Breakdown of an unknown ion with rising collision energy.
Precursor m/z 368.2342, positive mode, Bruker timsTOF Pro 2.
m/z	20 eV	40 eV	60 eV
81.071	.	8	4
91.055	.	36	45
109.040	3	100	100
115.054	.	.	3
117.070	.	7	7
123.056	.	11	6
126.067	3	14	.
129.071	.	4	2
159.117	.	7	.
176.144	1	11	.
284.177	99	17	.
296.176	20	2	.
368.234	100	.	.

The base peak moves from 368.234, C22H30N3O2+, at the lowest energy to 109.040, C5H5N2O+, at the highest.
Q: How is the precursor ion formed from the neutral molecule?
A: [M+H]+
Q: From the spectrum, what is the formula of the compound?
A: C22H29N3O2
Q: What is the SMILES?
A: Cc1cc(C(=O)NCC2CCCC2c2ccccc2)n(C2CCOCC2)n1
